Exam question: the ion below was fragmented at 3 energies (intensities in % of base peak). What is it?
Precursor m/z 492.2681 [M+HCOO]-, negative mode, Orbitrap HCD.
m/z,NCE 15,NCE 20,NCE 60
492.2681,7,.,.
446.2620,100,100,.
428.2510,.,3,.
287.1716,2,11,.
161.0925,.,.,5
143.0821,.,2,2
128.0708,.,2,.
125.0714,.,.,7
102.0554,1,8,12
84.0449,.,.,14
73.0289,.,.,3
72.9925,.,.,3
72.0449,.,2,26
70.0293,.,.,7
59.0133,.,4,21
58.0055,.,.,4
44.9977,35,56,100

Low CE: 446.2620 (C19H36N5O7-) most intense. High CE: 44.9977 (CHO2-) most intense.
{"fragments": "446.2620 C19H36N5O7-; 287.1716 C12H23N4O4-; 102.0554 C4H8NO2-; 84.0449 C4H6NO-; 72.0449 C3H6NO-; 59.0133 C2H3O2-; 44.9977 CHO2-", "formula": "C19H37N5O7", "class": "Organooxygen compounds / Carbohydrates and carbohydrate conjugates", "np_class": "Carbohydrates; Polyols", "smiles": "CNC1C(O)C(OC2C(N)CC(N)C(OC3OC(CN)=CCC3N)C2O)OCC1(C)O", "name": "sisomicin"}
